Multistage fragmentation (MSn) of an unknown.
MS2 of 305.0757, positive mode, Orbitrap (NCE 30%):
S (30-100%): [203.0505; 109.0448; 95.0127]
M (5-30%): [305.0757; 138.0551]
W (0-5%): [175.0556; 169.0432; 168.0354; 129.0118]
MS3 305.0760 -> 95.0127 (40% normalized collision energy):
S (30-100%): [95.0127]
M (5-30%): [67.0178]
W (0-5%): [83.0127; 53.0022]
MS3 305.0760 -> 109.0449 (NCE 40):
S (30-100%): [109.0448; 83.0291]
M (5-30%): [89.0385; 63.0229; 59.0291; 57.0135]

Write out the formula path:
C15H14FN2O2S+ -(C10H11FN2S)-> C5H3O2+
C15H14FN2O2S+ -(C8H8N2O2S)-> C7H6F+
Q: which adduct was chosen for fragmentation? [M+H]+. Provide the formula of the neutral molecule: C15H13FN2O2S. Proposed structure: c1ccc(F)cc1CSC1=NCCN1C(=O)c1ccco1.
